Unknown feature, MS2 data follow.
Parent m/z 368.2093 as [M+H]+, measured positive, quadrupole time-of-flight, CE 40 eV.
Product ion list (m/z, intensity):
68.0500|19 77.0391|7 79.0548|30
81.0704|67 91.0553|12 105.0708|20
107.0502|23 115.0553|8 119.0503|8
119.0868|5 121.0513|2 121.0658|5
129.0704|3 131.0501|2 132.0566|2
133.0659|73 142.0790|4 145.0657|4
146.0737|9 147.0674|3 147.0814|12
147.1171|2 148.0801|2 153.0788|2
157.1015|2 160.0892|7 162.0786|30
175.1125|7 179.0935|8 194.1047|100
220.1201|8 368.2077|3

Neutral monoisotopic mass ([M+H]+): 368.2093 - 1.0073 = 367.2020 Da
Exam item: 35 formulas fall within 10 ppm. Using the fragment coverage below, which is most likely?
C17H26FN5O3 +0.2 ppm, 99%
C20H25N5O2 +3.3 ppm, 99%
C15H26ClN9 +5.6 ppm, 99%
C17H29N5O2S -5.9 ppm, 100%
C19H29NO6 +6.9 ppm, 99%
C20H25N5O2 and C17H29N5O2S tie on the fragments. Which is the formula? C20H25N5O2 (+3.3 ppm, RDBE 11).
Subformula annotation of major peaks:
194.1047 C8H12N5O+, loss of C12H14O
162.0786 C7H8N5+, loss of C13H18O2
133.0659 C9H9O+, loss of C11H17N5O
81.0704 C6H9+, loss of C14H17N5O2
79.0548 C6H7+, loss of C14H19N5O2
Everything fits O(c1ccccc1)C1CC(N(C)c2cc(COC)nc3ncnn23)C1(C)C, a C20H25N5O2 molecule.
